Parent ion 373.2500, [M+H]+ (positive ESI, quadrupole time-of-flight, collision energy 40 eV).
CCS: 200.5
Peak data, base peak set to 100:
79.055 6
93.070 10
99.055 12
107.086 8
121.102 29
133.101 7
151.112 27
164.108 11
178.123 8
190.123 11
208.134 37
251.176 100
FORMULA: C22H32N2O3
SMILES: Cc1cc(C)cc(OCCNC(=O)N2CC3(CCOCC3)C3CCCC32)c1
